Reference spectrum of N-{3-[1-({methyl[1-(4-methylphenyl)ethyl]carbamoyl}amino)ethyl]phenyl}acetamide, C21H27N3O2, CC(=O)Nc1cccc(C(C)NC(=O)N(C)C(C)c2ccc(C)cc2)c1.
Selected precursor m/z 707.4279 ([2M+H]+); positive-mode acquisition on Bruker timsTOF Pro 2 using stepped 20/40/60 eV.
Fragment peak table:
- Dominant, above 30% of base peak: 119.087 [C9H11+]; 162.091 [C10H12NO+]; 236.141 [C12H18N3O2+]
- Intermediate, 5-30%: 205.099 [C11H13N2O2+]; 354.219 [C21H28N3O2+]
- Minor, below 5%: 75.054 [C2H7N2O+]
